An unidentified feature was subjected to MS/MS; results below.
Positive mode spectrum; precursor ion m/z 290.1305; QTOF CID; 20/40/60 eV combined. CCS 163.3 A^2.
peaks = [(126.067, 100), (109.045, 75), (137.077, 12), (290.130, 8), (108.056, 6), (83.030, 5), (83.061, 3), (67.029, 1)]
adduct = [M+H]+
precursor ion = C15H17FN3O2+
fragments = 137.077 C9H10F+; 126.067 C5H8N3O+; 109.045 C7H6F+; 108.056 C5H6N3+
formula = C15H16FN3O2
rdbe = 9
smiles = c1cc(F)cc(CC(C)C(=O)Nc2cc(C)[nH]c(=O)n2)c1
